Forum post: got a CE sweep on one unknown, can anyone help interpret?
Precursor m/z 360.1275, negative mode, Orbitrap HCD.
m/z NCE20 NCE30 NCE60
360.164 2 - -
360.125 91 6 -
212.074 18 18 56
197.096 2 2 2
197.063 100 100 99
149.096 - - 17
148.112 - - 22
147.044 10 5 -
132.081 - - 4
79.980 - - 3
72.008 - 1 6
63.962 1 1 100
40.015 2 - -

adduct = [M-H]-
fragments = 212.074 C10H14NO2S-, 63.962 O2S-
formula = C19H23NO4S
smiles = CC(C)(C)c1ccc(S(=O)(=O)NC(Cc2ccccc2)C(=O)O)cc1
